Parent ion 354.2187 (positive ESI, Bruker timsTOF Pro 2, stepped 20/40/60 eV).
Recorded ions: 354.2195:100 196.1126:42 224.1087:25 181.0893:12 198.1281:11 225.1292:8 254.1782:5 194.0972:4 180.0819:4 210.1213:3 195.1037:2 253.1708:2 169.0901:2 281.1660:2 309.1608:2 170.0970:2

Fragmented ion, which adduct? [M+H]+. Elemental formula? C21H27N3O2. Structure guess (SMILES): CCN(CC(=O)N(C)C)C(=O)c1c2c(nc3ccc(C)cc13)CCCC2.
